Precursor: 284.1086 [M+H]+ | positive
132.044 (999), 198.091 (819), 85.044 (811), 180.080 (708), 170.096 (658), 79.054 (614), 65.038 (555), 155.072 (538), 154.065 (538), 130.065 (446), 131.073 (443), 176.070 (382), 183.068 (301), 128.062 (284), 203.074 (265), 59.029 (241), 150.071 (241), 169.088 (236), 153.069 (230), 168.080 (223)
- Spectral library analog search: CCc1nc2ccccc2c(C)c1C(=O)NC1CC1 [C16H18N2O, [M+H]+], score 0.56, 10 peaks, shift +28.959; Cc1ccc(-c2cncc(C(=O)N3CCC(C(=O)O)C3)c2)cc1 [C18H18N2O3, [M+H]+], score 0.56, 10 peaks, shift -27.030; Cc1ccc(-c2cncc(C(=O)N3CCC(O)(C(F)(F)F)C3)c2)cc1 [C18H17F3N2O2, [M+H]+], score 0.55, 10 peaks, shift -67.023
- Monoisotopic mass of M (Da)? 283.1020
- Formula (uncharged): C14H15F2NO3
- SMILES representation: CC(F)(F)C1(C(=O)Nc2cccc(CC(=O)O)c2)CC1
- MS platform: Orbitrap ID-X
- Energy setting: NCE 60
